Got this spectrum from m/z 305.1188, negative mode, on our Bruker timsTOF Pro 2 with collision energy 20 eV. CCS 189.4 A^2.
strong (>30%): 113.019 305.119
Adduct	[M-H]-
Fragments	113.019 C4H5N2S-
Formula	C13H18N6OS
Groups	urea, thiazole
Smiles	Cc1csc(NC(=O)NCc2nnc(C3CCC3)n2C)n1
